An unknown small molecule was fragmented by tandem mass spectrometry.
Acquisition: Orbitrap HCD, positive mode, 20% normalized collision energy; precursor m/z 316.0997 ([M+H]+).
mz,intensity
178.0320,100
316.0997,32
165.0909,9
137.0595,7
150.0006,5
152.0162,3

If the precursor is [M+H]+, then M = 316.0997 - 1.0073 = 315.0924 Da.
There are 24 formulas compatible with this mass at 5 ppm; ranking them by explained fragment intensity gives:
C17H17NO3S -1.6 ppm, 100%
C11H18N5O2PS +1.7 ppm, 100%
C10H14FN7O2S +3.3 ppm, 100%
C12H18ClN5OS +1.2 ppm, 94%
C8H19FN5O3PS -1.9 ppm, 94%
Tie-break: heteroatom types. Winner C17H17NO3S (-1.6 ppm, RDBE 10); runner-up C11H18N5O2PS needs more element kinds.
Observed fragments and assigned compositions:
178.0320 C9H8NOS+, loss of C8H10O2
165.0909 C10H13O2+, loss of C7H5NOS
150.0006 C7H4NOS+, loss of C10H14O2
137.0595 C8H9O2+, loss of C9H9NOS
Substructures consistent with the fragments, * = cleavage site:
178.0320 *CCSc1nc2ccccc2o1
165.0909 *CCOc1ccc(OCC)cc1
150.0006 *Sc1nc2ccccc2o1
137.0595 *Oc1ccc(OCC)cc1
All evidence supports C17H17NO3S with the connectivity O(CCSc1nc2ccccc2o1)c1ccc(OCC)cc1.
